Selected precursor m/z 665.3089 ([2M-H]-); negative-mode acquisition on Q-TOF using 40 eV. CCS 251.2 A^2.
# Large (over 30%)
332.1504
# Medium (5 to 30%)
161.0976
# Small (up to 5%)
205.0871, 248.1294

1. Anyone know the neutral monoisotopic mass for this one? 333.1576
2. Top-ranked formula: C18H23NO5
3. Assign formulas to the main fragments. 332.1504 C18H22NO5-; 248.1294 C14H18NO3-; 205.0871 C12H13O3-; 161.0976 C11H13O-
4. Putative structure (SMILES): O=C(O)CC1CN(C(=O)C2(c3ccccc3)CCOCC2)CCO1
5. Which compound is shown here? 2-[4-(4-phenyloxane-4-carbonyl)morpholin-2-yl]acetic acid
